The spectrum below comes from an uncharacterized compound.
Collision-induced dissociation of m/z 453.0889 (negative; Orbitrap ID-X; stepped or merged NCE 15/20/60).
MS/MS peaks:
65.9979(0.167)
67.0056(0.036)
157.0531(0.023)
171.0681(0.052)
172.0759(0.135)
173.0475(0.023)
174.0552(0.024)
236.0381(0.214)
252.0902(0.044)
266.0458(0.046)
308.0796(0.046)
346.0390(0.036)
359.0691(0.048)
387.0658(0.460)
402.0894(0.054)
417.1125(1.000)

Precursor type [M+Cl]-; M(neutral) = 453.0889 - 34.9694 = 418.1195 Da.
Formula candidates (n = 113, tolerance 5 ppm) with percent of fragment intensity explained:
C22H19N4O3P +0.1 ppm, 99%
C18H24F2N2O3S2 -0.3 ppm, 99%
C20H22N2O6S -0.9 ppm, 99%
C16H18F4N6OS -0.9 ppm, 99%
C14H23N6O5PS +1.6 ppm, 99%
Equal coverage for C20H22N2O6S and C22H19N4O3P in the MS/MS; the formula we report is C20H22N2O6S (-0.9 ppm, RDBE 11).
Observed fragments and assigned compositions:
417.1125 C20H21N2O6S-, loss of hydrogen chloride (ClH)
402.0894 C19H18N2O6S-, loss of CH4Cl
387.0658 C18H15N2O6S-, loss of C2H7Cl
236.0381 C11H10NO3S-, loss of C9H12ClNO3
172.0759 C11H10NO-, loss of C9H12ClNO5S
The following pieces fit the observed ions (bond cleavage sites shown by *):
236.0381 *S(=O)(=O)c1ccc(-c2c(C)noc2C)cc1
172.0759 *c1ccc(-c2c(C)noc2C)cc1
The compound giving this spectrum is 4-(3,5-DIMETHYL-1,2-OXAZOL-4-YL)-N-(3,4,5-TRIMETHOXYPHENYL)BENZENE-1-SULFONAMIDE, C20H22N2O6S, SMILES c1(-c2ccc(S(=O)(=O)Nc3cc(OC)c(OC)c(OC)c3)cc2)c(C)noc1C.
